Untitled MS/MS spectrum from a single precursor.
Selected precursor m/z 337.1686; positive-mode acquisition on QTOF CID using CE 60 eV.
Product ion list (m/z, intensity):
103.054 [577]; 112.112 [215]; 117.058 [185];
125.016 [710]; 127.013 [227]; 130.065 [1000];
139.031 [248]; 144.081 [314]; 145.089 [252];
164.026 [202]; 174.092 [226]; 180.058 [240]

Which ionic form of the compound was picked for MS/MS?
[M+H]+
Assign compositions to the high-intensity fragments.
130.065 C9H8N+; 125.016 C7H6Cl+; 103.054 C8H7+
Determine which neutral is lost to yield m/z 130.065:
C9H18ClNO2
Elemental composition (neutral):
C18H25ClN2O2
Structure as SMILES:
C1C(c2ccc(Cl)cc2)OCCN1CC(=O)N1CCCCCC1
